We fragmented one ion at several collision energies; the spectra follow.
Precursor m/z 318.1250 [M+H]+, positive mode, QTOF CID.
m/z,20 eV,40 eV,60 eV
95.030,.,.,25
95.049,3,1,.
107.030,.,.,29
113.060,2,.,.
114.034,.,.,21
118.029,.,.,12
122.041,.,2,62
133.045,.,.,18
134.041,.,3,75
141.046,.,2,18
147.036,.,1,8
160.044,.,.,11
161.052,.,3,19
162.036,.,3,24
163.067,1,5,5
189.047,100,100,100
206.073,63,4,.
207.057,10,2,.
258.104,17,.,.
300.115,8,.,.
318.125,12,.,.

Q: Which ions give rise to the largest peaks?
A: 258.104 C14H13FN3O+; 206.073 C10H9FN3O+; 189.047 C10H6FN2O+; 161.052 C9H6FN2+; 160.044 C9H5FN2+; 118.029 C7H4NO+; 95.030 C6H4F+
Q: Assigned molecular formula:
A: C16H16FN3O3
Q: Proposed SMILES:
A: O=C(O)CC(NC(=O)c1cnn(-c2ccccc2F)c1)C1CC1
